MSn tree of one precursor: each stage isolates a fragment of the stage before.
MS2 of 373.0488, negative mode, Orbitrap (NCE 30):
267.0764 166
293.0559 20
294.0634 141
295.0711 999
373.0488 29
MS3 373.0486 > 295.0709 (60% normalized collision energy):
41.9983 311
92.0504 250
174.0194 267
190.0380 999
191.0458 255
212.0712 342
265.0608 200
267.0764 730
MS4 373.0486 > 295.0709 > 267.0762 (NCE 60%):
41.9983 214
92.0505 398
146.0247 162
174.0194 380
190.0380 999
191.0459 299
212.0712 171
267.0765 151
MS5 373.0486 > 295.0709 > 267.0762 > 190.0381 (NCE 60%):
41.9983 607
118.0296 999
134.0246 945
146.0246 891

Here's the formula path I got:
C17H13N2O6S- -(CH2O2S)-> C16H11N2O4- -(CO)-> C15H11N2O3- -(C6H5)-> C9H6N2O3-
{"adduct": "[M-H]-", "formula": "C17H14N2O6S", "name": "Iguratimod", "smiles": "CS(=O)(=O)Nc1cc2occ(NC=O)c(=O)c2cc1Oc1ccccc1"}
